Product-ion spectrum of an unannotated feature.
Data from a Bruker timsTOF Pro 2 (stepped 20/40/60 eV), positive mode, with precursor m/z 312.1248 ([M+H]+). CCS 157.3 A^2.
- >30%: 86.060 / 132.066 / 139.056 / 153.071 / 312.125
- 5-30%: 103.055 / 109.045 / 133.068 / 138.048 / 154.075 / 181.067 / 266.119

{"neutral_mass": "311.1169", "formula": "C15H18FNO5", "groups": "carboxylic acid, amide, methoxy, benzene ring, morpholine, aryl fluoride", "smiles": "COc1cccc(CCC(=O)N2CCOC(C(=O)O)C2)c1F"}
